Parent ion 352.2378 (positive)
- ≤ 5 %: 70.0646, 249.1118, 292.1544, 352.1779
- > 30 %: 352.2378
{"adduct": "[M+H]+", "candidate_formulas": "C22H29N3O (-1.5 ppm), C14H31ClFN7 (-2.4 ppm), C15H26FN9 (+2.9 ppm), C19H30FN3O2 (-4.8 ppm); 8 CHNOPSFCl formulas within 5 ppm", "formula": "C22H29N3O", "smiles": "Cc1cc(N2CCC(CNC(=O)CCCc3ccccc3)CC2)ccn1", "instrument": "Orbitrap ID-X", "collision_energy": "NCE 20"}
